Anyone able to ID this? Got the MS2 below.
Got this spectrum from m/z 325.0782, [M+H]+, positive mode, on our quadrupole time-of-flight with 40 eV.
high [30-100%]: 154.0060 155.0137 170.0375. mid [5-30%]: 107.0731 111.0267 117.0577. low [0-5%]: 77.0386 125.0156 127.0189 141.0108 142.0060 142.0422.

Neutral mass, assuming [M+H]+: 325.0782 - 1.0073 = 324.0709 Da.
Of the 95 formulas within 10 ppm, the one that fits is C15H17ClN2O2S (+3.1 ppm, RDBE 8).
Interpreting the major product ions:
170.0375 C8H9ClNO+, loss of C7H9NOS
154.0060 C7H5ClNO+, loss of C8H13NOS
117.0577 C8H7N+, loss of C7H11ClNO2S
111.0267 C6H7S+, loss of C9H11ClN2O2
107.0731 C7H9N+, loss of C8H9ClNO2S
With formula C15H17ClN2O2S, the structure that explains the spectrum is COc1ccc(Cl)cc1NCC(=O)NCCc1cccs1.
